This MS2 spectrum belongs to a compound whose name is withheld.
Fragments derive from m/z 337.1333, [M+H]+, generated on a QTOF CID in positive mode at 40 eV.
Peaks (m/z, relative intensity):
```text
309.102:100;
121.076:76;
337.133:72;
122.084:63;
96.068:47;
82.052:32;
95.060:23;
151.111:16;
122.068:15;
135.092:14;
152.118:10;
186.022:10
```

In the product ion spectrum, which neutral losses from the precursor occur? C2H4 (ethylene) to 309.102. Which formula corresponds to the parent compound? C15H20N4O3S. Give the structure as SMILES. CCOc1ccc(S(=O)(=O)NCC2CCc3nccn3C2)cn1.
